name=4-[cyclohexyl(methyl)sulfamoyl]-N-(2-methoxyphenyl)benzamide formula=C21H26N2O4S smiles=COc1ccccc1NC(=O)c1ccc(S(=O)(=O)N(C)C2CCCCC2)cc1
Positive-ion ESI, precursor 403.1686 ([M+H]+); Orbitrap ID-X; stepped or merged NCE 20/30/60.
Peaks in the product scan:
55.0539 [26] "C4H7+"
78.0004 [31] "CH4NOS+"
83.0851 [35] "C6H11+"
88.0753 [26]
95.0487 [85] "C6H7O+"
105.0331 [518] "C7H5O+"
106.0647 [28] "C7H8N+"
121.0279 [45] "C7H5O2+"
134.0596 [300] "C8H8NO+"
198.0217 [45] "C8H8NO3S+"
216.1383 [109]
280.1004 [999] "C14H18NO3S+"
403.1685 [127] "C21H27N2O4S+"
